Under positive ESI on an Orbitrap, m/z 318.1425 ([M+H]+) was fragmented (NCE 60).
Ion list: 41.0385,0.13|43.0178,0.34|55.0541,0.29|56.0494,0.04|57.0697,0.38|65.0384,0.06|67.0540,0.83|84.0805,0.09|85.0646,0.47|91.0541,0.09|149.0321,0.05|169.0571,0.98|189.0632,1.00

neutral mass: 317.1351
fragments: 189.0632 C8H8F3N2+; 169.0571 C8H7F2N2+; 67.0540 C5H7+
formula: C14H18F3N3O2
groups: amide; pyrazole; trifluoromethyl
smiles: O=C(Cn1nc(C(F)(F)F)cc1C1CC1)NCC1CCCO1
name: 2-[5-cyclopropyl-3-(trifluoromethyl)-1H-pyrazol-1-yl]-N-(tetrahydro-2-furanylmethyl)acetamide
